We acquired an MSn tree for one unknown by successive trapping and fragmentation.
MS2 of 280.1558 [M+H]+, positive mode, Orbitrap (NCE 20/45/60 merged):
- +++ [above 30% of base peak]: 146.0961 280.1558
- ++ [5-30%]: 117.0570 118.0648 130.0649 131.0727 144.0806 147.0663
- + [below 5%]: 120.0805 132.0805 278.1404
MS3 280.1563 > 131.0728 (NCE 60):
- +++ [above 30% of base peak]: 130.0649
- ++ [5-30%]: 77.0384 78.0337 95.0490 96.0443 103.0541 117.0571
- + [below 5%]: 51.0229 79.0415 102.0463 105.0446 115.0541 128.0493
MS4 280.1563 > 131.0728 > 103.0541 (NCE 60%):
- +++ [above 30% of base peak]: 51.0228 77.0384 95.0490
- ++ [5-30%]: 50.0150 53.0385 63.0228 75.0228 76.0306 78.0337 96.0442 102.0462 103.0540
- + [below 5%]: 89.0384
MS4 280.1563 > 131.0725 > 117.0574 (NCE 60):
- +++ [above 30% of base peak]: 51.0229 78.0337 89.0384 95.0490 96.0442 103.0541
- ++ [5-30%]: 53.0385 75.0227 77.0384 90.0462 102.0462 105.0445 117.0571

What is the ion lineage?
C16H18N5+ -(C7H9N4)-> C9H9N+ -(CH2N)-> C8H7+
C16H18N5+ -(C7H9N4)-> C9H9N+ -(CH2)-> C8H7N+
{"formula": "C16H17N5", "smiles": "n1cnc2[nH]ccc2c1N1CCC(c2ccccn2)CC1"}
